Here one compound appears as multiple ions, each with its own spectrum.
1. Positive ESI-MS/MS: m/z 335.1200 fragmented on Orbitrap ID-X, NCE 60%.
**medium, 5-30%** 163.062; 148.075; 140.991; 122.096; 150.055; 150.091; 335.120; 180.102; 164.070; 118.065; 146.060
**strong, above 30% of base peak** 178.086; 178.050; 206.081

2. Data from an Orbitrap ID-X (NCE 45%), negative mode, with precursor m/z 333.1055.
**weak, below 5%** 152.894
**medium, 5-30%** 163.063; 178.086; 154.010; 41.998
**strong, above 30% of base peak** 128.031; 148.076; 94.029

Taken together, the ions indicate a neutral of 334.1127 from 335.1200 as [M+H]+, 334.1128 from 333.1055 as [M-H]-.
Suggest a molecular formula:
C17H16F2N2O3
Assign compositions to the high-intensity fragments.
from the [M-H]- precursor, 178.086 C10H12NO2-, 163.063 C9H9NO2-, 148.076 C9H10NO-, 128.031 C6H4F2N-, 94.029 C5H4NO-
Report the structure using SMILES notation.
COc1cc(=O)n2c(c1C(=O)Nc1cc(F)cc(F)c1)CCCC2
